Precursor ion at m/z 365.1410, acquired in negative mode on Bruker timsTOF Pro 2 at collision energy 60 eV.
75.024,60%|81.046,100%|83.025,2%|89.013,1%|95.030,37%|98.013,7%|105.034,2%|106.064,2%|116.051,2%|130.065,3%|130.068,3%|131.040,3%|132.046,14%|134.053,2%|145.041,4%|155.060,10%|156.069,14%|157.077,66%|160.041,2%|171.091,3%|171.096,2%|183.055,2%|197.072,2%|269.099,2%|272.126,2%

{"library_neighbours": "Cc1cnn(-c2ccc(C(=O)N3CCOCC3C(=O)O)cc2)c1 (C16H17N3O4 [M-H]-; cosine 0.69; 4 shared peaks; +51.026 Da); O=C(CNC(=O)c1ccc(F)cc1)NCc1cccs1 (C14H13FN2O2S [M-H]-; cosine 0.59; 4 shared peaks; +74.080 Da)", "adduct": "[M-H]-", "formula": "C20H19FN4O2", "precursor_ion": "C20H18FN4O2-", "smiles": "O=C(NCC(=O)NCc1ccccc1-n1ccnc1C)c1ccccc1F"}
